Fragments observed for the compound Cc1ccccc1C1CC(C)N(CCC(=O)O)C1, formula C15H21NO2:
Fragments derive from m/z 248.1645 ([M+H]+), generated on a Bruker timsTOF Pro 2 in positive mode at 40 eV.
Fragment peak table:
91.055; 206 C7H7+ / 98.061; 376 C5H8NO+ / 105.070; 1000 C8H9+ / 115.054; 100 C9H7+ / 116.069; 246 C5H10NO2+ / 117.070; 378 C9H9+ / 119.086; 317 C9H11+ / 129.070; 297 C10H9+ / 144.091; 366 / 145.099; 178 / 146.097; 512 C10H12N+ / 157.102; 76 C12H13+ / 159.117; 583 C12H15+ / 188.144; 409 C13H18N+
